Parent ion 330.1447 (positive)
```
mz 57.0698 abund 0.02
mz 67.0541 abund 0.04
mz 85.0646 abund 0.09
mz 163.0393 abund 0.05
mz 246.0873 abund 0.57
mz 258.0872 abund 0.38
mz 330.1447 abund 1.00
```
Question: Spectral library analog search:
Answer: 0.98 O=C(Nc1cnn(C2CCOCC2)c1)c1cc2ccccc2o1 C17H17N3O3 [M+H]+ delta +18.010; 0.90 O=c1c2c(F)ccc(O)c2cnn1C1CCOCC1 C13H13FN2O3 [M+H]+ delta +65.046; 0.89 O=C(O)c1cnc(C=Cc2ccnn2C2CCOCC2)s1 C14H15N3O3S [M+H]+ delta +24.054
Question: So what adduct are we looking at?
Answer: [M+H]+
Question: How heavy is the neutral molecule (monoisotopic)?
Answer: 329.1376
Question: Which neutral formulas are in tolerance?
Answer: C17H19N3O4 (-0.4 ppm), C11H20N7O3P (+2.7 ppm), C11H25Cl2N5O2 (-3.4 ppm); 24 CHNOPSFCl formulas within 5 ppm
Question: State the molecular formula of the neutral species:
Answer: C17H19N3O4
Question: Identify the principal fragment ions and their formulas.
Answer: 258.0872 C13H12N3O3+; 246.0873 C12H12N3O3+; 163.0393 C9H7O3+; 85.0646 C5H9O+; 67.0541 C5H7+
Question: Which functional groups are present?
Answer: ester; amide; methoxy; benzene ring; pyrazole
Question: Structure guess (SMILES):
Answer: COC(=O)c1ccc(C(=O)Nc2cnn(C3CCOCC3)c2)cc1
Question: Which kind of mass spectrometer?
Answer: Orbitrap ID-X
Question: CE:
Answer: 20% (normalized)
